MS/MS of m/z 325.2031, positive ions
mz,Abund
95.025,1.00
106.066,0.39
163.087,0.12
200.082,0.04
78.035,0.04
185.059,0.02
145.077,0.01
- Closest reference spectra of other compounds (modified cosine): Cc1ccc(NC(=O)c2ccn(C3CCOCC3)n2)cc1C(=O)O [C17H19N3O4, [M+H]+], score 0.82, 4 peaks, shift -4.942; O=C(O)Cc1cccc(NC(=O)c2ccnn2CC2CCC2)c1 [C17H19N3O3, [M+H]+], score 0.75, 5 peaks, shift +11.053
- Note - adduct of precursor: [M+H]+
- Identify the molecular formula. C19H24N4O
- What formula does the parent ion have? C19H25N4O+
- Output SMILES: CC(c1ccccn1)N(C(=O)c1ccnn1C1CCCC1)C1CC1
- Which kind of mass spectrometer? Bruker timsTOF Pro 2
- Collision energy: 40 eV
- Collision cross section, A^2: 179.0
